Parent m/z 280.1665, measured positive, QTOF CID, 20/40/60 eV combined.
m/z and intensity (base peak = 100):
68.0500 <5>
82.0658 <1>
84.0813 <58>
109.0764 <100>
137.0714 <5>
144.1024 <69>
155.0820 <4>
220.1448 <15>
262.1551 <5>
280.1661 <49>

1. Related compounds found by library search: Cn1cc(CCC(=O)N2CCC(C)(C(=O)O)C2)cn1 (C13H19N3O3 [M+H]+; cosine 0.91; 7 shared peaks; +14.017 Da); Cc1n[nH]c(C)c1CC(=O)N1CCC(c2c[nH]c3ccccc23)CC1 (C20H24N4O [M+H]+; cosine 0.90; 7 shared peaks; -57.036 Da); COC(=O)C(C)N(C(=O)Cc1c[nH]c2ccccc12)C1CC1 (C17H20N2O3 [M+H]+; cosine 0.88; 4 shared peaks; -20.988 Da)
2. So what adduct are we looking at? [M+H]+
3. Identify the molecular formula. C14H21N3O3
4. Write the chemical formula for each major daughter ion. 262.1551 C14H20N3O2+; 220.1448 C12H18N3O+; 144.1024 C7H14NO2+; 109.0764 C6H9N2+; 84.0813 C5H10N+
5. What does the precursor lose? H2O (water) to 262.1551; C2H4O2 (acetic acid) to 220.1448
6. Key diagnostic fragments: 84.0813 = tetrahydropyridinium (piperidine type)
7. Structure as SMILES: Cc1n[nH]c(C)c1CC(=O)N1CCCCC1CC(=O)O
8. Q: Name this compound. 2-{1-[2-(3,5-dimethyl-1H-pyrazol-4-yl)acetyl]piperidin-2-yl}acetic acid
